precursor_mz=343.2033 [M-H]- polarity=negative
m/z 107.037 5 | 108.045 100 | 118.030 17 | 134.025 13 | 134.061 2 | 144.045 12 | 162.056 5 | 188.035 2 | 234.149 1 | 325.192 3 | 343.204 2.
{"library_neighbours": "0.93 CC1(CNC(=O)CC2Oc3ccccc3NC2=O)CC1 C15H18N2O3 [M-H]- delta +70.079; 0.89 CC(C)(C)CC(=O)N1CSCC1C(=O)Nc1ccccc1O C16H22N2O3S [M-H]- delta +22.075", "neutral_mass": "344.2100", "formula": "C20H28N2O3", "precursor_ion": "C20H27N2O3-", "smiles": "CC(C)(C)C1CCCCC1NC(=O)CC1Oc2ccccc2NC1=O", "instrument": "Bruker timsTOF Pro 2", "collision_energy": "40 eV", "ccs": "186.3"}
